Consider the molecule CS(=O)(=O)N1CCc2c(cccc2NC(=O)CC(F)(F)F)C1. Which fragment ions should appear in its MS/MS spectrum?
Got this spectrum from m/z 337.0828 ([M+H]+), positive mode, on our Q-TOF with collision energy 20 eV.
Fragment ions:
132.0816 14
212.0690 10 [C11H9F3N+]
216.0639 7 [C10H9F3NO+]
227.0855 16
230.0797 17 [C11H11F3NO+]
242.0793 37 [C12H11F3NO+]
257.0906 11 [C12H12F3N2O+]
258.0978 14 [C12H13F3N2O+]
319.0720 14 [C13H14F3N2O2S+]
337.0834 100 [C13H16F3N2O3S+]
